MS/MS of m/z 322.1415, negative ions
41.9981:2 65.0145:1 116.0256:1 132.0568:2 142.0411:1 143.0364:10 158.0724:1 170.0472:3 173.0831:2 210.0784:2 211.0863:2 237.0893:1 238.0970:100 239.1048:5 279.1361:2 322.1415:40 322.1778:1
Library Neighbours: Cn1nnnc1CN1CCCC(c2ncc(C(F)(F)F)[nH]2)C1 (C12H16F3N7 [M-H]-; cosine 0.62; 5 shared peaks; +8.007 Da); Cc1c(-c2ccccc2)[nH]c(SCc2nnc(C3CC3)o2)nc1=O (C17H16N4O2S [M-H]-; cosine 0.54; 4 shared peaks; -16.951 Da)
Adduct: [M-H]-
Candidate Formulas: C15H27ClFNOS (+0.6 ppm), C14H27FNO2PS (+1.1 ppm), C16H17N7O (-2.1 ppm); 17 CHNOPSFCl formulas within 5 ppm
Formula: C16H17N7O
Fragments: 239.1048 C12H11N6-; 143.0364 C7H3N4-
Smiles: O=C1NCCC1n1cc(Nc2nccn3nc(C4CC4)cc23)cn1
Instrument: Orbitrap ID-X, MSn scans merged into one pseudo-MS2
Collision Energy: NCE 20/30/40/60 merged
